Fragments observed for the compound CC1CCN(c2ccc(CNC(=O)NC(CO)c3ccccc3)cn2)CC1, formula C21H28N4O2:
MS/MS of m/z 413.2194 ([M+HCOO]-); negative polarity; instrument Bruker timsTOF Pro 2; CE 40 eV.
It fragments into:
dominant, 30-100%: [104.050 [C7H6N-], 118.068 [C8H8N-], 337.202 [C20H25N4O-]]
intermediate, 5-30%: [77.039 [C6H5-], 132.047 [C8H6NO-], 175.124 [C11H15N2-], 230.127]
minor, 0-5%: [338.213]
